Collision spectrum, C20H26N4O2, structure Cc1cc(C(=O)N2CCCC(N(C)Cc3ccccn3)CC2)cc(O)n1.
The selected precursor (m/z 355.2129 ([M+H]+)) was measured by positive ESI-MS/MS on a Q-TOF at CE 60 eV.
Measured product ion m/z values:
67.0175 (132)
80.0495 (280)
92.0499 (255)
94.0660 (100)
108.0450 (999)
122.0603 (240)
136.0399 (560)
177.0669 (306)
CCS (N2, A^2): 183.5
